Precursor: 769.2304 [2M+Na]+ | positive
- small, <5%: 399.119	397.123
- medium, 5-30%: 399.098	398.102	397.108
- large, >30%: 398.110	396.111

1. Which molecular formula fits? C19H20ClN3O3
2. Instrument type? Bruker timsTOF Pro 2
3. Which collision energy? 20 eV
4. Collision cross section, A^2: 261.4
